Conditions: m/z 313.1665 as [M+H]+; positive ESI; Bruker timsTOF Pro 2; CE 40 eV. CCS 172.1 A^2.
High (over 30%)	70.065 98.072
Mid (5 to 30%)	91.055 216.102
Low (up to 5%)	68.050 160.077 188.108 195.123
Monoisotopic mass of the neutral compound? 312.1586
Can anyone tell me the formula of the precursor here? C17H21N4O2+
Fragmentation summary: 216.102 C13H14NO2+; 98.072 C4H8N3+; 70.065 C4H8N+
Fragment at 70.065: C4H8N+
Q: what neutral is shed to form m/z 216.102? C4H7N3
Diagnostic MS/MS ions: 91.055 = benzyl/tropylium, 70.065 = pyrrolinium (proline/pyrrolidine immonium)
Neutral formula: C17H20N4O2
rdbe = 10
Contained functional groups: amide, benzene ring, pyrrolidine, pyrazole
Please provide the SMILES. Cn1nccc1NC(=O)C1CCCN1C(=O)Cc1ccccc1
So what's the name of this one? N-(1-methyl-1H-pyrazol-5-yl)-1-(2-phenylacetyl)pyrrolidine-2-carboxamide
